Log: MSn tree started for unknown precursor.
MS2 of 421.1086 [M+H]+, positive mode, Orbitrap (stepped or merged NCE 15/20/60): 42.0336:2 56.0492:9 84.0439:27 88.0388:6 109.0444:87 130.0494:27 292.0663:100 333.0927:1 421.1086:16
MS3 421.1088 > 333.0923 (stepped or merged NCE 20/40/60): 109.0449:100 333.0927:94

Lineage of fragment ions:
C17H18FN6O4S+ -(C3H4O3)-> C14H14FN6OS+
Formula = C17H17FN6O4S
Smiles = CC(=O)NC(CSc1nc2c(=O)[nH]c(N)nc2n1Cc1ccc(F)cc1)C(=O)O
